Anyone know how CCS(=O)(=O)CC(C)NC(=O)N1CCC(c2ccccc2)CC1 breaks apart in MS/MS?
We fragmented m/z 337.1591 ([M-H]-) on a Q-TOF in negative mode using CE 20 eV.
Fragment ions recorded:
intense (>30%): 107.018 [C3H7O2S-] | moderate (5-30%): 78.986 [CH3O2S-] 93.002 [C2H5O2S-] 337.158 [C17H25N2O3S-] | faint (<5%): 63.964 [O2S-]
